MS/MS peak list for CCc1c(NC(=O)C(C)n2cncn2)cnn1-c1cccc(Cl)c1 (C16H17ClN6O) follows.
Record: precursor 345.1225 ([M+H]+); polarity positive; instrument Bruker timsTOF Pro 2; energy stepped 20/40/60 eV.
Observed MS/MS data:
{"mz": [345.1234, 248.0956, 276.0905, 166.0405, 80.0498, 193.0535, 96.0560, 110.9998, 121.0764, 178.0386, 143.0726, 135.0556, 232.0655, 233.0735, 220.0621, 205.0531, 138.0109], "int": [1000, 370, 223, 188, 136, 134, 102, 98, 82, 78, 66, 65, 56, 56, 55, 53, 53]}
CCS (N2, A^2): 184.7
